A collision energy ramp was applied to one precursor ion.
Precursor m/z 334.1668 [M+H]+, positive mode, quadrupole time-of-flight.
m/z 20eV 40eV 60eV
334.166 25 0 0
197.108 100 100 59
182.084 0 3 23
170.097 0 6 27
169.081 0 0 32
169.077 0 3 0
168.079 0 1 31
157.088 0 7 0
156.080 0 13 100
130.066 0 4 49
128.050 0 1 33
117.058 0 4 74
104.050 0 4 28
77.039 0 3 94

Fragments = 197.108 C13H13N2+, 182.084 C12H10N2+, 104.050 C7H6N+, 77.039 C6H5+
Formula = C19H19N5O
Smiles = Cc1cc(C(=O)NCc2nn(-c3ccccc3)c3c2CCC3)ncn1
